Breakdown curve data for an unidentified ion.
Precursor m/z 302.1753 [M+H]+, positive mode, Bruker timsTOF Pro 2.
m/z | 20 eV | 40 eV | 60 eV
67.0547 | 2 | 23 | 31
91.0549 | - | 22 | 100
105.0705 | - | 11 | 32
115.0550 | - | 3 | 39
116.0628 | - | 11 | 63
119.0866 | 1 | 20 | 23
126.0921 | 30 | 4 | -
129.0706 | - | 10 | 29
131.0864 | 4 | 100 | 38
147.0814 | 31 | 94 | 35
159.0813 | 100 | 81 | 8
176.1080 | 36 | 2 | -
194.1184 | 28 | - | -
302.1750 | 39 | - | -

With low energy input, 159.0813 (C11H11O+) is the prominent product ion; with high energy input, 91.0549 (C7H7+) is.
Q: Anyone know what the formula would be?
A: C18H23NO3
Q: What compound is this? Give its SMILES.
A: Cc1cccc(CC(CNC(=O)CC2C=CCC2)C(=O)O)c1
